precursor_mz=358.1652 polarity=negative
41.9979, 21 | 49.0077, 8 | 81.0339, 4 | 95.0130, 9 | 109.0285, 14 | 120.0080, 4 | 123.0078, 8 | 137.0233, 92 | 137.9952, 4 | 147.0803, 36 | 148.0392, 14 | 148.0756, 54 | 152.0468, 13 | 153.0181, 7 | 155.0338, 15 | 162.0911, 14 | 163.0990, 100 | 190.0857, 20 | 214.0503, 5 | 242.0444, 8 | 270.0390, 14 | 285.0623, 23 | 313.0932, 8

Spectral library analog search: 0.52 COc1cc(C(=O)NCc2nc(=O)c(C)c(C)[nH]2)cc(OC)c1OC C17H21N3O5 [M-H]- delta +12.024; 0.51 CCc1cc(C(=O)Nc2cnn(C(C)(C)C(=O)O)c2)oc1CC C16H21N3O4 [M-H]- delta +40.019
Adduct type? [M-H]-
Candidate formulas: C14H26N5O4P (+0.7 ppm), C10H23F2N7O5 (-1.1 ppm), C20H25NO5 (-2.2 ppm), C11H27F2N7S2 (-3.5 ppm), C14H31Cl2N3O3 (-4.9 ppm); 27 CHNOPSFCl formulas within 5 ppm
Top-ranked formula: C20H25NO5
What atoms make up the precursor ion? C20H24NO5-
Interpreted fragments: 190.0857 C11H12NO2-; 148.0756 C9H10NO-; 148.0392 C8H6NO2-; 147.0803 C10H11O-; 41.9979 CNO-
Are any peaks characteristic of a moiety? 41.9979 = cyanate
Q: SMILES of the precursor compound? COc1cc(C(=O)Nc2cc(C)c(O)cc2C(C)C)cc(OC)c1OC
Instrument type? Orbitrap ID-X
Collision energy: 60% (normalized)
